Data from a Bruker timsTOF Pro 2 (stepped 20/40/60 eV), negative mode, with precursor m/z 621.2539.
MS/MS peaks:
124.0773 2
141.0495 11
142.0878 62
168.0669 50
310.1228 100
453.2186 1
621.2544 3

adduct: [2M-H]-
formula: C14H21N3O3S
fragments: 310.1228 C14H20N3O3S-, 168.0669 C8H10NO3-, 142.0878 C7H12NO2-, 141.0495 C6H9N2S-
smiles: CCc1nc(NC(=O)NC2CCC(C(=O)O)CC2)sc1C
